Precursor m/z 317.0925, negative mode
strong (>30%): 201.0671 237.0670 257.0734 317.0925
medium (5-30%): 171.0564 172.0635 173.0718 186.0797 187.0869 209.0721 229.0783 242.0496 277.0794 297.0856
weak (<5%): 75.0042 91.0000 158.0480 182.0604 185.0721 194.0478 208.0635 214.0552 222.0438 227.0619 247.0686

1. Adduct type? [M-H]-
2. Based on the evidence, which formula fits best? C14H14F4N2O2
3. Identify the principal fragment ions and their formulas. 297.0856 C14H12F3N2O2-; 257.0734 C14H10FN2O2-; 201.0671 C11H9N2O2-; 186.0797 C11H10N2O-; 173.0718 C10H9N2O-
4. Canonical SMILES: CCc1ccc2nc(COCC(F)(F)C(F)F)[nH]c(=O)c2c1
5. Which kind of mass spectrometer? Bruker timsTOF Pro 2
6. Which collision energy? stepped 20/40/60 eV
7. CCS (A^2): 167.4
